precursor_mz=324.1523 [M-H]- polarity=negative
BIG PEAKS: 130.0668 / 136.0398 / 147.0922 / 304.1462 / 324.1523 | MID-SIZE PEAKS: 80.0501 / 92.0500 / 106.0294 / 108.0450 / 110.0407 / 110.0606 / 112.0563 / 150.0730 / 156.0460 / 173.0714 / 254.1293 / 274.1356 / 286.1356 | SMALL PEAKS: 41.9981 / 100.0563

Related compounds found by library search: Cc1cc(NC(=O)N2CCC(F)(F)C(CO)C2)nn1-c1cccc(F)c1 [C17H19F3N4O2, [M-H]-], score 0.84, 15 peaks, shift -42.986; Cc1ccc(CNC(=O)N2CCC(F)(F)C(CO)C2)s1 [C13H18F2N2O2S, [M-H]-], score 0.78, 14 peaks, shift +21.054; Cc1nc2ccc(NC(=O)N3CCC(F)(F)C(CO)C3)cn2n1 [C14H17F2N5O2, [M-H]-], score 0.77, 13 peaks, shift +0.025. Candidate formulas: C19H20FN3O (+1.6 ppm), C16H21F2N3O2 (-1.9 ppm), C12H28N3O3PS (+2.1 ppm), C18H25ClFNO (-4.0 ppm); 15 CHNOPSFCl formulas within 5 ppm. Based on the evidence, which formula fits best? C16H21F2N3O2. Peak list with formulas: 304.1462 C16H19FN3O2-; 147.0922 C9H11N2-; 136.0398 C7H6NO2-. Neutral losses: FH (hydrogen fluoride) to 304.1462. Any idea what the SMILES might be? O=C(Nc1cnc2c(c1)CCCC2)N1CCC(F)(F)C(CO)C1. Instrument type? Orbitrap ID-X. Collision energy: NCE 30.
